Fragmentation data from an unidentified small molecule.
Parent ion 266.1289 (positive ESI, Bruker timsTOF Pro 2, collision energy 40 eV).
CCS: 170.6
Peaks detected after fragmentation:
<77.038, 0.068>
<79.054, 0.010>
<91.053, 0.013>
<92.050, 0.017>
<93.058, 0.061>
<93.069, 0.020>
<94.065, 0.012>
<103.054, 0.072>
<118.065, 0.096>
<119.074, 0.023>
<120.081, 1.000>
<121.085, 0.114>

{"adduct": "[M+H]+", "formula": "C16H15N3O", "smiles": "CC(Nc1ccccc1)C(=O)Nc1cccc(C#N)c1"}
